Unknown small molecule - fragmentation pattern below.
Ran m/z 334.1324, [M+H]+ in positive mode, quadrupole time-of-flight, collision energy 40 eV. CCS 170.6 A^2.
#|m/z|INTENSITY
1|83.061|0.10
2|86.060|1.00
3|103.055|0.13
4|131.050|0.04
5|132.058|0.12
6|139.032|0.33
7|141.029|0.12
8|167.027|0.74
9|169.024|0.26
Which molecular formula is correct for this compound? C17H20ClN3O2. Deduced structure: Cc1nccn1CCCC(=O)NC1CCOc2c(Cl)cccc21.
